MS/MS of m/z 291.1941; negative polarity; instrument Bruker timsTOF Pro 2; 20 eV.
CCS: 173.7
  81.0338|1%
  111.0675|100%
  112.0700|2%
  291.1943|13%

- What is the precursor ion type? [M-H]-
- What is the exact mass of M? 292.2012
- MolecularFormula: C14H24N6O
- Molecular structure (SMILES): C=C(C)CN1CCC(NC(=O)N(C)Cc2nnc[nH]2)CC1
- Compound: 3-methyl-1-[1-(2-methylprop-2-en-1-yl)piperidin-4-yl]-3-[(4H-1,2,4-triazol-3-yl)methyl]urea
